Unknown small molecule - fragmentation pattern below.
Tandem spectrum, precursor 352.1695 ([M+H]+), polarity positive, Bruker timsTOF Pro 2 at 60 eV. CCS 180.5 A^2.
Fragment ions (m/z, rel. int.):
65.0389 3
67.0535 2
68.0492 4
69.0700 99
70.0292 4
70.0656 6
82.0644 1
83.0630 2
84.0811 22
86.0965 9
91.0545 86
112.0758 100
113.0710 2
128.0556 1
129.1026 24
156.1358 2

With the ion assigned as [M+H]+, the free molecule has mass 352.1695 - 1.0073 = 351.1622.
Accurate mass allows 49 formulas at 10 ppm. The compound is C17H25N3O3S (+1.6 ppm, 7 rings plus double bonds).
Breaking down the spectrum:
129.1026 C6H13N2O+, loss of C11H13NO2S
112.0758 C6H10NO+, loss of C11H16N2O2S
91.0545 C7H7+, loss of C10H19N3O3S
84.0811 C5H10N+, loss of C12H16N2O3S; tetrahydropyridinium (piperidine type)
69.0700 C5H9+, loss of C12H17N3O3S
Structural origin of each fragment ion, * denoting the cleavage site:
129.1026 *N(*)C(=O)N1CCCCC1
112.0758 *C(=O)N1CCCCC1
91.0545 *c1ccc(C)cc1
84.0811 *N1CCCCC1
Note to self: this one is Cc1ccc(S(=O)(=O)N2CCN(C(=O)N3CCCCC3)CC2)cc1, C17H25N3O3S.
